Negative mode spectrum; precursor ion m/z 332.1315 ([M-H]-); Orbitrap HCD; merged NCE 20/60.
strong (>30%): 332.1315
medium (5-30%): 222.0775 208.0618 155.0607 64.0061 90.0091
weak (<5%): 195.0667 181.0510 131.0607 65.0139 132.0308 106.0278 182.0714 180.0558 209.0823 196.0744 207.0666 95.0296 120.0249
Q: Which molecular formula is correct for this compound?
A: C19H16FN5
Q: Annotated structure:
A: c1cc(F)ccc1CNc1ncnc2c1cnn2-c1ccccc1C
